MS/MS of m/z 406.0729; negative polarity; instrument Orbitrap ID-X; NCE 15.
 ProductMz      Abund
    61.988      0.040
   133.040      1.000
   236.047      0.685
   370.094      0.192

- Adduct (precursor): [M+Cl]-
- Monoisotopic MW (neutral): 371.1037
- Best-fit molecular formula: C19H18ClN3O3
- Determine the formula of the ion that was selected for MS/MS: C19H18Cl2N3O3-
- Likely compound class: Benzisoxazoles
- Give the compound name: N-(1,2-BENZOXAZOL-3-YL)-N'-[2-(4-CHLOROPHENYL)ETHYL]BUTANEDIAMIDE
- Resolved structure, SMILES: O=C(CCC(=O)Nc1noc2ccccc12)NCCc1ccc(Cl)cc1
